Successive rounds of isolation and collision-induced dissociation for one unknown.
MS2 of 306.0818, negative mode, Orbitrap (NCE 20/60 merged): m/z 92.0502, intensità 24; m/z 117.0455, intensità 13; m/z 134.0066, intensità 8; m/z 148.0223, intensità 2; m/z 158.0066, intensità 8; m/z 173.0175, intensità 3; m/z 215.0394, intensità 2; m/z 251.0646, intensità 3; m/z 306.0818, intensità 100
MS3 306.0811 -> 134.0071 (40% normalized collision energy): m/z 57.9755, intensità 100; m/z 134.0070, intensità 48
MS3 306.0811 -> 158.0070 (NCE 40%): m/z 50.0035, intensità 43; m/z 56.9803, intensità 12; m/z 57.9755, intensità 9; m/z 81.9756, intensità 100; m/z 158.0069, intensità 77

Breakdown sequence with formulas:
C16H12N5S- -(C9H8N4)-> C7H4NS-
1. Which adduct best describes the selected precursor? [M-H]-
2. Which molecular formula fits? C16H13N5S
3. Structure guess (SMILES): Nc1[nH]nc(Nc2ccccc2)c1-c1nc2ccccc2s1
